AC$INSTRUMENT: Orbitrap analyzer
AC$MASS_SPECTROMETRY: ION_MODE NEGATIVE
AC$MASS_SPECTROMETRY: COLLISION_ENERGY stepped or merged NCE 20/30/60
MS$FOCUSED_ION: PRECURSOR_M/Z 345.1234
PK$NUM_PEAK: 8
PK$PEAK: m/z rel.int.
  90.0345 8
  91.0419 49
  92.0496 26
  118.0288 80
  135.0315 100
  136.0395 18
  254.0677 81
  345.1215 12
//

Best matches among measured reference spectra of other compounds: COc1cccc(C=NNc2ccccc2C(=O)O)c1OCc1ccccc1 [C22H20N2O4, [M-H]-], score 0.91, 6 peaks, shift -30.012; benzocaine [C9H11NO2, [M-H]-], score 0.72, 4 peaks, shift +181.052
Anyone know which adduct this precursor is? [M-H]-
Proposed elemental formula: C21H18N2O3
Which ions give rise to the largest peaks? 254.0677 C14H10N2O3-; 136.0395 C7H6NO2-; 135.0315 C7H5NO2-; 118.0288 C7H4NO-; 92.0496 C6H6N-; 91.0419 C6H5N-; 90.0345 C6H4N-
In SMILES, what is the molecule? c1cccc(COc2ccccc2C=NNc2ccccc2C(=O)O)c1
